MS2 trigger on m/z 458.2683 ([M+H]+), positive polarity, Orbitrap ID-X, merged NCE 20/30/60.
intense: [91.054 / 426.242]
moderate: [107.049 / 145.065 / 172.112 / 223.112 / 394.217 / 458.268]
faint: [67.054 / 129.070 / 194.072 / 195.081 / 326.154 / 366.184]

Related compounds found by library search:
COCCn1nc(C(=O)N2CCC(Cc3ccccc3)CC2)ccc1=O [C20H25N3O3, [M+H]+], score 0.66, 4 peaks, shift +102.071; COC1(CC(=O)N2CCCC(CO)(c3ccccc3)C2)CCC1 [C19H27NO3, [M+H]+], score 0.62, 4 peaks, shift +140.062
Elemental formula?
C30H35NO3
Formula, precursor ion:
C30H36NO3+
Structure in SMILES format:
COC(OC)C1CCN(c2ccc(C3c4ccc(O)cc4CCC3c3ccccc3)cc2)CC1
